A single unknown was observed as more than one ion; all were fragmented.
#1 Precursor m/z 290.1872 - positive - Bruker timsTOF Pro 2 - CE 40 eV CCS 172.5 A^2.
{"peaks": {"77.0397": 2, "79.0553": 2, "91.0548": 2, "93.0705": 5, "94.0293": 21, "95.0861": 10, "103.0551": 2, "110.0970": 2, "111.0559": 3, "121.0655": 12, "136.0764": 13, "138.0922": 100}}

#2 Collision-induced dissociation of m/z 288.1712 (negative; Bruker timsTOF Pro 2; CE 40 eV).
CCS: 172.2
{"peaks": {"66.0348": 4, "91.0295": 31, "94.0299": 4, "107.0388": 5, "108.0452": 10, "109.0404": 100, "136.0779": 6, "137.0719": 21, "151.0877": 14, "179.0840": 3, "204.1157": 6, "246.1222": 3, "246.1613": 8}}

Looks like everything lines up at 289.1799 from 290.1872 as [M+H]+, 289.1785 from 288.1712 as [M-H]- neutral.
Question: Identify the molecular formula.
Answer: C16H23N3O2
Question: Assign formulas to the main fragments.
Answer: from the [M-H]- precursor, 151.0877 C8H11N2O-, 137.0719 C7H9N2O-, 109.0404 C5H5N2O-, 108.0452 C6H6NO-, 91.0295 C5H3N2-
Question: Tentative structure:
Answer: CC(C)n1cccc1C(=O)NC12CCCCC1NC(=O)C2
Question: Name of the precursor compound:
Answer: rac-N-[(3aR,7aS)-2-oxo-octahydro-1H-indol-3a-yl]-1-(propan-2-yl)-1H-pyrrole-2-carboxamide
